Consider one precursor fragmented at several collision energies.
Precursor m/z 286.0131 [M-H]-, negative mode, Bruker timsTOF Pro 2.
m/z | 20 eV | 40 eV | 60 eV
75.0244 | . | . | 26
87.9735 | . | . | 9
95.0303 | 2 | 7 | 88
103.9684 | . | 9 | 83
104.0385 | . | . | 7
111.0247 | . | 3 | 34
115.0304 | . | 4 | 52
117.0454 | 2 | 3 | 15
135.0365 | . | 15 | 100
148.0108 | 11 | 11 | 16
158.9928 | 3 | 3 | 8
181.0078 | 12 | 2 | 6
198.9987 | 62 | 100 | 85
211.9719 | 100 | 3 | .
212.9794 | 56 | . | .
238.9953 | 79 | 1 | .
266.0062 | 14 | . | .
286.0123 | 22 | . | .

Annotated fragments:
266.0062 C10H8N3O2S2-; 238.9953 C9H7N2O2S2-; 95.0303 C6H4F-; 75.0244 C6H3-
Best-fit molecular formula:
C10H10FN3O2S2
Candidate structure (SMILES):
CCc1nnc(NS(=O)(=O)c2ccccc2F)s1
